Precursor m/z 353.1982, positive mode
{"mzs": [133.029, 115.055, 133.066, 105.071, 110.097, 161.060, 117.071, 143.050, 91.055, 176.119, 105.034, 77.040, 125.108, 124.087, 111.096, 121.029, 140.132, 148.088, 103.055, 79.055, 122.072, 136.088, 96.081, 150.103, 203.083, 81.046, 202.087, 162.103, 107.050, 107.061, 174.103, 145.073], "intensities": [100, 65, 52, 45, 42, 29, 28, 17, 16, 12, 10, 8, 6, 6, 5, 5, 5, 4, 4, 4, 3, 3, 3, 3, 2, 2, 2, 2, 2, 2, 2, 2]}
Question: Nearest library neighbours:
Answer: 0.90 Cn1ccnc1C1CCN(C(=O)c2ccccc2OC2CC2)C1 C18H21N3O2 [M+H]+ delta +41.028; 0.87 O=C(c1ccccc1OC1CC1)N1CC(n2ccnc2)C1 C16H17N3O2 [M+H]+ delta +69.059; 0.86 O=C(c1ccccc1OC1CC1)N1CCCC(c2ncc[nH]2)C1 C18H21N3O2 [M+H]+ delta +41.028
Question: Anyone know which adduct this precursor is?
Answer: [M+H]+
Question: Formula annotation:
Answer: C20H24N4O2
Question: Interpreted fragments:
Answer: 133.066 C9H9O+; 133.029 C8H5O2+; 115.055 C9H7+
Question: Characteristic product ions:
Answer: 105.034 = benzoyl, 77.040 = phenyl
Question: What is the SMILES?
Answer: CN(Cc1ncccn1)C1CCN(C(=O)c2ccccc2OC2CC2)C1
Question: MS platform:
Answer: Bruker timsTOF Pro 2
Question: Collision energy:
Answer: 40 eV
Question: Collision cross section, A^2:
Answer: 178.9
